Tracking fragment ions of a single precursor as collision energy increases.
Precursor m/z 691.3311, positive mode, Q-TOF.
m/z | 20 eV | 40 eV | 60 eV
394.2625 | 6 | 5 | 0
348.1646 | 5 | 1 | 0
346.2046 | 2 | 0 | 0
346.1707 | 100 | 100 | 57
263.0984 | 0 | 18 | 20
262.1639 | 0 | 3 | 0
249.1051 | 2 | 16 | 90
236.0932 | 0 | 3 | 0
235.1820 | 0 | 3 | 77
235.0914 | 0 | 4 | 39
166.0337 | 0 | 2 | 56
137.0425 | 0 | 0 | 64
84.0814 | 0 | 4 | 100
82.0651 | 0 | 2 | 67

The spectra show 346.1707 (C17H24N5OS+) as the strongest signal at low energy, with 84.0814 (C5H10N+) taking its place at high energy.
{"adduct": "[2M+H]+", "fragments": "346.1707 C17H24N5OS+, 166.0337 C8H8NOS+, 137.0425 C8H9S+, 84.0814 C5H10N+, 82.0651 C5H8N+", "formula": "C17H23N5OS", "smiles": "C1CC(c2ccsc2)N(C(=O)c2nnn(C3CCNCC3)c2C)C1", "name": "4-{5-methyl-4-[2-(thiophen-3-yl)pyrrolidine-1-carbonyl]-1H-1,2,3-triazol-1-yl}piperidine"}
